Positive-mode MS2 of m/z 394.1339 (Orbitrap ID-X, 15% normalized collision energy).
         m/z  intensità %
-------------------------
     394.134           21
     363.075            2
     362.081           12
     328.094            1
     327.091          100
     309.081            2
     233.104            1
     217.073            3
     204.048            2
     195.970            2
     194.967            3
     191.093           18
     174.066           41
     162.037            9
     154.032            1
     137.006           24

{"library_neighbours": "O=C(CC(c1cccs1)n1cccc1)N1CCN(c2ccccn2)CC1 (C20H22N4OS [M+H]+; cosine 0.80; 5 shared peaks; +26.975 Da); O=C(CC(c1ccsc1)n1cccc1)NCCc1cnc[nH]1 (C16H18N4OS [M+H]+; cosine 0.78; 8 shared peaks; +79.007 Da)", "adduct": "[M+H]+", "neutral_mass": "393.1259", "formula": "C20H19N5O2S", "fragments": "327.091 C16H15N4O2S+, 174.066 C9H8N3O+, 137.006 C7H5OS+", "groups": "amide; pyridine; thiophene", "smiles": "C(Cc1nc(-c2ccccn2)no1)NC(=O)CC(c1ccsc1)n1cccc1"}
